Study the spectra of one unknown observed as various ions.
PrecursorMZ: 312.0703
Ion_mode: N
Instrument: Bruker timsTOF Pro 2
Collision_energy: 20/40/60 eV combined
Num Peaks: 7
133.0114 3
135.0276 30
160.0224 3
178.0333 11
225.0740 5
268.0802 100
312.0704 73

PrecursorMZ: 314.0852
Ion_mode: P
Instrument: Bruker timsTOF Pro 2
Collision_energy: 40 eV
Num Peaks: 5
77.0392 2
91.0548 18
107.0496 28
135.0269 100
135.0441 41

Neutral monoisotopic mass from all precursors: 313.0776 from 312.0703 as [M-H]-; 313.0779 from 314.0852 as [M+H]+.
What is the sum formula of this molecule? C17H15NO3S. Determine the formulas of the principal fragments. from the [M-H]- precursor, 268.0802 C16H14NOS-; 178.0333 C9H8NOS-; 135.0276 C8H7S-. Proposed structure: O=C(O)c1ccc(CNC(=O)C2CSc3ccccc32)cc1.
